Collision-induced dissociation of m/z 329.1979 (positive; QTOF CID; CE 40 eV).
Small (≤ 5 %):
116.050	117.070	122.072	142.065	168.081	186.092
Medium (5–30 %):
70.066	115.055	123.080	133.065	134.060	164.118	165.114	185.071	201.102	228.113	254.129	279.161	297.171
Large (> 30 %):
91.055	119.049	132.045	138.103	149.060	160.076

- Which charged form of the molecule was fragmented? [M+H]+
- Formula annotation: C18H24N4O2
- SMILES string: COCc1ccccc1C(=O)N1CCn2c(C(C)C)nnc2C1C
